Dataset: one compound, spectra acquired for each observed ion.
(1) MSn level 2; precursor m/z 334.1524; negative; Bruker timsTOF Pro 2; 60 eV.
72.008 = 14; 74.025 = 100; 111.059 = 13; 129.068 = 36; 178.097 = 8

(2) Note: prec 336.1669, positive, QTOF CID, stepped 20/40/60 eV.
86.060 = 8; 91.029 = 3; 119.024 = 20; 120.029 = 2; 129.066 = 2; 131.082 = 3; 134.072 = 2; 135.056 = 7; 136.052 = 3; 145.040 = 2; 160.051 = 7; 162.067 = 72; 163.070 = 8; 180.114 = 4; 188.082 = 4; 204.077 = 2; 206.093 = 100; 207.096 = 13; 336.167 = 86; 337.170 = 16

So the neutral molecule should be 335.1597 from 334.1524 as [M-H]-, 335.1596 from 336.1669 as [M+H]+.
Formula: C15H21N5O4
Label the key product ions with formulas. from the [M+H]+ precursor, 206.093 C10H12N3O2+, 162.067 C8H8N3O+, 135.056 C7H7N2O+, 119.024 C6H3N2O+, 86.060 C4H8NO+
Structure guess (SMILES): c1cc(NC(=O)N2CCOC(C(N)=O)C2)cnc1N1CCOCC1
